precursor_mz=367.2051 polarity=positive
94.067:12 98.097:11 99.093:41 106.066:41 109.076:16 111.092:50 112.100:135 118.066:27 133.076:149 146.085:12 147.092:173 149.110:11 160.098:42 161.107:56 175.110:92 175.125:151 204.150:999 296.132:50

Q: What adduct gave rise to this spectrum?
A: [M+H]+
Q: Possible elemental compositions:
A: C17H32FO5P (+1.9 ppm), C22H26F4 (+2.1 ppm), C20H23FN6 (+2.7 ppm), C11H27ClN10O2 (-7.8 ppm); 49 CHNOPSFCl formulas within 10 ppm
Q: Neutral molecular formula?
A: C20H23FN6
Q: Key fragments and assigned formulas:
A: 204.150 C12H18N3+, 175.125 C11H15N2+, 147.092 C9H11N2+
Q: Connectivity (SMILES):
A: CCN1CCN(c2ccc(CNc3ncnc4c(F)cccc34)cn2)CC1
Q: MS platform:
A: Bruker timsTOF Pro 2
Q: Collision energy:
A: 40 eV
Q: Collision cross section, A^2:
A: 199.2
